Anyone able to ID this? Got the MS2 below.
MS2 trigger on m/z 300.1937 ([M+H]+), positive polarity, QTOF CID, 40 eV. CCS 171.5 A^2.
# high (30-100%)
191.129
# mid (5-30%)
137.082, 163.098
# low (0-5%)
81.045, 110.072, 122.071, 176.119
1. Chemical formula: C15H21N7
2. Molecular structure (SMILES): c1(C)cncnc1NCC1CCCN1c1cc(NC)ncn1
3. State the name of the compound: N-methyl-6-(2-{[(5-methylpyrimidin-4-yl)amino]methyl}pyrrolidin-1-yl)pyrimidin-4-amine
